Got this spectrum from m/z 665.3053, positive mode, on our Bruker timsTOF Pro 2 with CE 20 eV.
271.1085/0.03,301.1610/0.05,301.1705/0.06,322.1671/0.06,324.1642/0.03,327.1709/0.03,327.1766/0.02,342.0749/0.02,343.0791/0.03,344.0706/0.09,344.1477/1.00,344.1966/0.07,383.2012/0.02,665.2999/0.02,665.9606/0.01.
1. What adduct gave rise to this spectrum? [2M+Na]+
2. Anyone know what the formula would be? C17H23NO5
3. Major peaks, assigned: 344.1477 C17H23NNaO5+
